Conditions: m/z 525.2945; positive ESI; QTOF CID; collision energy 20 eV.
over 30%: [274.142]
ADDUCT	[2M+Na]+
FORMULA	C14H21NO3
PRECURSOR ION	C28H42N2NaO6+
FRAGMENTS	274.142 C14H21NNaO3+
